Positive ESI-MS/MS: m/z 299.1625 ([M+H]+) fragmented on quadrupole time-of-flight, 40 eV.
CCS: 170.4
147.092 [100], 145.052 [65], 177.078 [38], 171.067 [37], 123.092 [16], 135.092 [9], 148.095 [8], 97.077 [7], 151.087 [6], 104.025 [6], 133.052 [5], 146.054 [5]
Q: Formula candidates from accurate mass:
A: C15H18N6O (+3.4 ppm), C11H23FN2O6 (+4.1 ppm), C19H22O3 (-5.6 ppm); 29 CHNOPSFCl formulas within 10 ppm
Q: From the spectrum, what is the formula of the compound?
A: C15H18N6O
Q: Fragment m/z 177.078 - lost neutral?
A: C7H10N2
Q: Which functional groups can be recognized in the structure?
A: methoxy; nitrile; pyrrolidine; imidazole; pyrimidine
Q: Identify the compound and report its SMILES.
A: c1(C#N)ccnc(N2CC(OC)CC2c2nc(C)c(C)[nH]2)n1
